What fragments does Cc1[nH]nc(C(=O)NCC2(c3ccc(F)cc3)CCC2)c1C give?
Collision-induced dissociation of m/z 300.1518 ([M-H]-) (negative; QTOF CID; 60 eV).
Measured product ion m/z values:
strong (>30%): 95.0617 [C5H7N2-]
medium (5-30%): 79.0297 [C4H3N2-] 134.0336 148.0577 [C9H7FN-] 186.0713 [C12H9FN-]
weak (<5%): 93.0457 [C5H5N2-] 107.0254 [C5H3N2O-] 188.0879 [C12H11FN-]
CCS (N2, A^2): 177.6
